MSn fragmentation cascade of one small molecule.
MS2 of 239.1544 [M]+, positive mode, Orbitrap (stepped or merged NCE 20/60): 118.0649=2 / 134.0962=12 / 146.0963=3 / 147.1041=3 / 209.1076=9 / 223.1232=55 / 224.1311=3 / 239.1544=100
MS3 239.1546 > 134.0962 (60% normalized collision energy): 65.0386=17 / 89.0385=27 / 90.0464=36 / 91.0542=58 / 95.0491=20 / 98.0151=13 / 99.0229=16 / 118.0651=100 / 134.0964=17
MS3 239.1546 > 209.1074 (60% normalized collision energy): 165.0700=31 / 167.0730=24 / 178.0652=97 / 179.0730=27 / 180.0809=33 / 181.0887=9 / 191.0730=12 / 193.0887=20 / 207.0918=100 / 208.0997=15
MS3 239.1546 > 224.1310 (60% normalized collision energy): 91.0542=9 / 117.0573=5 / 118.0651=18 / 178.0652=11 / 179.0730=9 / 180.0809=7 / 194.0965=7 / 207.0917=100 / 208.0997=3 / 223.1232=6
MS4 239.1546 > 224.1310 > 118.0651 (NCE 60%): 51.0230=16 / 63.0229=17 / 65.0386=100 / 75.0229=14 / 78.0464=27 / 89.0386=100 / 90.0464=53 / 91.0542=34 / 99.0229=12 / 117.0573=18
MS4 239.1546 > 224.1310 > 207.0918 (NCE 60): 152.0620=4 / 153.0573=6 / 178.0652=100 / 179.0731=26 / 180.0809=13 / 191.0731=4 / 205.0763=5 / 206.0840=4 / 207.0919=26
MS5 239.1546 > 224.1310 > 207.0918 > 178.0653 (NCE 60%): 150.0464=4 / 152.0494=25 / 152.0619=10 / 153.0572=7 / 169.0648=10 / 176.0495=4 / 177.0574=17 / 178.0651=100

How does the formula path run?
C16H19N2+ -(C7H7N)-> C9H12N+
C16H19N2+ -(C2H6)-> C14H13N2+
C16H19N2+ -(CH3)-> C15H16N2+ -(C7H8N)-> C8H8N+
C16H19N2+ -(CH3)-> C15H16N2+ -(CH5)-> C14H11N2+ -(CH3N)-> C13H8N+
So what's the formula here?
C16H19N2+
Which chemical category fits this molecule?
Benzene and substituted derivatives / Styrenes
Known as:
N,N-dimethyl-4-[2-(1-methylpyridin-1-ium-2-yl)ethenyl]aniline
What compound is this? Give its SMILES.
CN(C)c1ccc(C=Cc2cccc[n+]2C)cc1
